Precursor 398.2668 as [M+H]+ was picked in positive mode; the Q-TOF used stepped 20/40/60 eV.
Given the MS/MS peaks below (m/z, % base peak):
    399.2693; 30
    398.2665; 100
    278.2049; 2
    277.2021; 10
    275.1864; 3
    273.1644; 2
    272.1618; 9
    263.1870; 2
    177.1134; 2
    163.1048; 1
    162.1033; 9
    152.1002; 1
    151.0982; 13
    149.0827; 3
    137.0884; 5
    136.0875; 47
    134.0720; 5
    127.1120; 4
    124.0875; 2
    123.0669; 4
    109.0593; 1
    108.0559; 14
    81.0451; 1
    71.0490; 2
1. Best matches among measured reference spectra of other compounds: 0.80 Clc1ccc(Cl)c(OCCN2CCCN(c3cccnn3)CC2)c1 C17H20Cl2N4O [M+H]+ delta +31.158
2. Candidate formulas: C23H34F3NO (+0.7 ppm), C21H31N7O (+1.3 ppm), C20H41ClFNOS (+3.5 ppm), C17H37ClFN5O2 (-6.2 ppm); 36 CHNOPSFCl formulas within 10 ppm
3. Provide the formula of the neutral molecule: C21H31N7O
4. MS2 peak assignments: 277.2021 C15H25N4O+; 272.1618 C13H18N7+; 151.0982 C7H11N4+; 136.0875 C7H10N3+; 108.0559 C5H6N3+
5. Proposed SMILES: CC(C)C1OCCCC1Nc1cc(N2CCCN(c3cccnn3)CC2)ncn1
